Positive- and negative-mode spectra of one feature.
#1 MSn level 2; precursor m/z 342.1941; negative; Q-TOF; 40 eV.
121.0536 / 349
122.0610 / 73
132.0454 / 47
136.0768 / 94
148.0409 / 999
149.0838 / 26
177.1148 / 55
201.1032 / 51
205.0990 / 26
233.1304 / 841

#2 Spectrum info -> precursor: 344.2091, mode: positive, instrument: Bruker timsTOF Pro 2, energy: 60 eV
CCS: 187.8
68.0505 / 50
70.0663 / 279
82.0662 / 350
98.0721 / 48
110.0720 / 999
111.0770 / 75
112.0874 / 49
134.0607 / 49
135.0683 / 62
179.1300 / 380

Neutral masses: 343.2014 from 342.1941 as [M-H]-; 343.2018 from 344.2091 as [M+H]+.
FORMULA: C18H25N5O2
FRAGMENTS: from the [M-H]- precursor, 233.1304 C13H17N2O2-, 148.0409 C8H6NO2-, 136.0768 C8H10NO-, 122.0610 C7H8NO-, 121.0536 C5H5N4-
SMILES: CCc1nc(CN2CCCC2C(=O)Nc2cc(C)ccc2OC)n[nH]1
NAME: 1-[(5-ethyl-1H-1,2,4-triazol-3-yl)methyl]-N-(2-methoxy-5-methylphenyl)pyrrolidine-2-carboxamide
